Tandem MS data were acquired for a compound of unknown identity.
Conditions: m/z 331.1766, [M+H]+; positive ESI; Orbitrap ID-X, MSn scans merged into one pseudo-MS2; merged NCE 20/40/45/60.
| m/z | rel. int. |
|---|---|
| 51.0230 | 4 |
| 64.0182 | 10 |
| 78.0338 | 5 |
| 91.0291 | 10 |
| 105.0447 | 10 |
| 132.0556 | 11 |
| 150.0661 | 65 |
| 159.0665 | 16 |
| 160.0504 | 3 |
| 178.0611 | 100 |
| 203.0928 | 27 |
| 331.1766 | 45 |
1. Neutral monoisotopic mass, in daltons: 330.1692
2. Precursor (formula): C17H23N4O3+
3. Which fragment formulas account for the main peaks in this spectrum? 203.0928 C10H11N4O+; 159.0665 C8H7N4+; 132.0556 C7H6N3+; 78.0338 C5H4N+; 64.0182 C4H2N+
4. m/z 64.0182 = C4H2N+
5. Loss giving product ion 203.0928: C7H12O2
6. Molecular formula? C17H22N4O3
7. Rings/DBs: 9
8. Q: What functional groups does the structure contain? amide, pyridine, imidazole
9. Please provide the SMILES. Cn1cnc2c(C(=O)N3CCOCC4(CCOCC4)C3)ccnc21
